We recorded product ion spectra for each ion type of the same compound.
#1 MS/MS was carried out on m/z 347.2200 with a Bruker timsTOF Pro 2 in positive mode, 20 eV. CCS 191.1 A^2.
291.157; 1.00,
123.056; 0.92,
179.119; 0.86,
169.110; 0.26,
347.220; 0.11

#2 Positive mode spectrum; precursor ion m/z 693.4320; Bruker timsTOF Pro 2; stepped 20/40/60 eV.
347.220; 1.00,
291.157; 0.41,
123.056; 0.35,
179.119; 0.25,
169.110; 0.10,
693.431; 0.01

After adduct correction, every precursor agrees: 346.2127 from 347.2200 as [M+H]+; 346.2124 from 693.4320 as [2M+H]+.
Top-ranked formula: C17H26N6O2
Dominant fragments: from the [M+H]+ precursor, 291.157 C13H19N6O2+, 179.119 C10H15N2O+, 169.110 C7H13N4O+, 123.056 C6H7N2O+
Q: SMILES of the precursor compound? CCc1c(C(=O)N2CCC(c3nc(=O)[nH][nH]3)CC2)cnn1C(C)(C)C
